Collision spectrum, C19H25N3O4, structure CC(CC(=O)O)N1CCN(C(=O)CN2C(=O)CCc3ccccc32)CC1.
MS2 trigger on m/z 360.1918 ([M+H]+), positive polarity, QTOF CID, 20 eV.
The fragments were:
- small peaks: 132.0816 [C9H10N+]
- mid-size peaks: 300.1709 [C17H22N3O2+]
- big peaks: 188.0712 [C11H10NO2+] 173.1289 [C8H17N2O2+] 360.1923 [C19H26N3O4+] 160.0764 [C10H10NO+]
